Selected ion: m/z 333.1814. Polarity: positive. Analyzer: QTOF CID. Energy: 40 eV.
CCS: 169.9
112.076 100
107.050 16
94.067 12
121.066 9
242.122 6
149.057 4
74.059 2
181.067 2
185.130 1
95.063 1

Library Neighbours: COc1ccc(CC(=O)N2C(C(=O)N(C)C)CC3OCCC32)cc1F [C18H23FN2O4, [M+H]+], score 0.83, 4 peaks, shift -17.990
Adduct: [M+H]+
Candidate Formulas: C11H24N8O2S (-0.5 ppm), C10H26ClFN6O3 (+0.7 ppm), C18H24N2O4 (+1.6 ppm), C19H25FN2S (+5.6 ppm), C18H27ClF2O (+6.8 ppm); 34 CHNOPSFCl formulas within 10 ppm
Formula: C18H24N2O4
Smiles: CN(C)C(=O)C1CC2OCCC2N1C(=O)CCc1ccccc1O
